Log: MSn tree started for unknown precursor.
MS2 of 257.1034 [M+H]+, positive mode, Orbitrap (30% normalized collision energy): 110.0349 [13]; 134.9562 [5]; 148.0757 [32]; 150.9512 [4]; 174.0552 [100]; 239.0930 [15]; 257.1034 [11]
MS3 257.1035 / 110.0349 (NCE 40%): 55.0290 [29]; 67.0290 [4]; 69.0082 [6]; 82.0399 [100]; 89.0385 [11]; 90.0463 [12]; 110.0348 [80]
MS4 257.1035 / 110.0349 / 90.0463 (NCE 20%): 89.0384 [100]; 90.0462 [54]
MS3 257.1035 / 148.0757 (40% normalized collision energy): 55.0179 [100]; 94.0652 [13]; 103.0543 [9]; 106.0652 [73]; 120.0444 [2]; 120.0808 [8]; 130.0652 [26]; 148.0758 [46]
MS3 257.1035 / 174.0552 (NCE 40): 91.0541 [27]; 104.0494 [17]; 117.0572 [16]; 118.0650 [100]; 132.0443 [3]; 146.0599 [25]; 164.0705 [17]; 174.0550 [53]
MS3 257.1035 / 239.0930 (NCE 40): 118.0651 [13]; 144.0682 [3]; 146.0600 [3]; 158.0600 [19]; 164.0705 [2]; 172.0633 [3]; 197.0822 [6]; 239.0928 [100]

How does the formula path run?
C13H13N4O2+, minus C9H9NO gives C4H4N3O+
C13H13N4O2+, minus C4H3N3O gives C9H10NO+
C13H13N4O2+, minus C3H5N3 gives C10H8NO2+
C13H13N4O2+, minus H2O gives C13H11N4O+
Formula: C13H12N4O2. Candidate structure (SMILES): O=C1CCc2cc(C(=O)Nc3ccn[nH]3)ccc2N1.
